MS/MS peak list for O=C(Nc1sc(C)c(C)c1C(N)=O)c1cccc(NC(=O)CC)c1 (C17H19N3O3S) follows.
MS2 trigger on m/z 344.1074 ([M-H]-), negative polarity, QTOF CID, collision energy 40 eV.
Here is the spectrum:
92.050 91 C6H6N-
99.028 26
118.030 91 C7H4NO-
124.023 216 C6H6NS-
125.030 87 C6H7NS-
126.038 71 C6H8NS-
135.057 434 C7H7N2O-
148.076 328 C9H10NO-
152.018 999 C7H6NOS-
161.036 857 C8H5N2O2-
173.072 81 C10H9N2O-
191.083 305 C10H11N2O2-
211.086 45
217.061 239
245.076 146 C13H13N2OS-
269.064 135
270.071 353 C14H12N3OS-
301.102 238 C16H17N2O2S-
326.098 671 C17H16N3O2S-
344.104 29 C17H18N3O3S-
